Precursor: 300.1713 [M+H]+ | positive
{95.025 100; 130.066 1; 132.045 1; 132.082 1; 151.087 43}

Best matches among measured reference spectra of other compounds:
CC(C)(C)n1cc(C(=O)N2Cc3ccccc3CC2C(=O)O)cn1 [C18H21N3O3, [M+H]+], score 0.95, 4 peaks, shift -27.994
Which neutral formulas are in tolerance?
C17H21N3O2 (+2.2 ppm), C15H26NO3P (-3.4 ppm), C10H26FN5S2 (+8.9 ppm); 22 CHNOPSFCl formulas within 10 ppm
So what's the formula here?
C17H21N3O2
What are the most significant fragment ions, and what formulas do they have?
151.087 C8H11N2O+, 95.025 C4H3N2O+
Output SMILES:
CC(C)Cn1cc(C(=O)N2CC(CO)c3ccccc32)cn1
Instrument:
Bruker timsTOF Pro 2
Collision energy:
40 eV
CCS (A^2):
172.8
